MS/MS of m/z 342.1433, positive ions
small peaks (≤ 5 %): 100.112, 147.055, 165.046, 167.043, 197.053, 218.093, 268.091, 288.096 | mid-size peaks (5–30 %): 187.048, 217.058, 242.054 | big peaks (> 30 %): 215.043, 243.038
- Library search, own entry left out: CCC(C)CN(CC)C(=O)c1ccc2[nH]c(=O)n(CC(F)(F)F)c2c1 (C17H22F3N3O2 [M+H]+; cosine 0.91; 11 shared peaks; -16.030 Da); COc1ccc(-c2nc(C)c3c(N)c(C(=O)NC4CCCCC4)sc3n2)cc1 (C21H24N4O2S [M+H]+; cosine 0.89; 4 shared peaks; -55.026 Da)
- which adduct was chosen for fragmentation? [M+H]+
- Neutral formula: C16H18F3N3O2
- Substructures: amide, benzene ring, imidazole, trifluoromethyl
- Known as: N-(cyclopropylmethyl)-N-ethyl-2-oxo-3-(2,2,2-trifluoroethyl)-2,3-dihydro-1H-1,3-benzodiazole-5-carboxamide
- Candidate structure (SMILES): C(=O)(c1ccc2[nH]c(=O)n(CC(F)(F)F)c2c1)N(CC)CC1CC1
- MS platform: Bruker timsTOF Pro 2
- Energy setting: 40 eV
- CCS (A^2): 176.0
